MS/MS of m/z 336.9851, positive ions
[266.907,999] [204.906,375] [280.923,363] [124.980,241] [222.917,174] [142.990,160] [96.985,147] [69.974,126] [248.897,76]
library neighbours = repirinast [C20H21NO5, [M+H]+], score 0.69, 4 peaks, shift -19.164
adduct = [M+H]+
formula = C10H13BrN2O4S
precursor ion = C10H14BrN2O4S+
fragments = 280.923 C6H6BrN2O4S+; 266.907 C5H4BrN2O4S+; 248.897 C5H2BrN2O3S+; 222.917 C4H4BrN2O2S+; 204.906 C4H2BrN2OS+; 124.980 C4HN2OS+
class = Organoheterocyclic compounds > Azoles > Thiazoles
smiles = C(=O)(OC)c1nc(NC(=O)OC(C)(C)C)sc1Br
instrument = Orbitrap ID-X
collision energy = NCE 20/30/60 merged
